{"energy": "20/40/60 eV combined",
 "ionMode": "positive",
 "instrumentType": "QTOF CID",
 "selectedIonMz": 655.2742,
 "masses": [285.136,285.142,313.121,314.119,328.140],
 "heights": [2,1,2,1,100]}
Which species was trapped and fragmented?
[2M+H]+
Formula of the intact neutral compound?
C16H17N5O3
Unsaturation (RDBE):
11
Resolved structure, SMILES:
COc1ccc(C)cc1N1CCn2c1nc1c2c(=O)[nH]c(=O)n1C
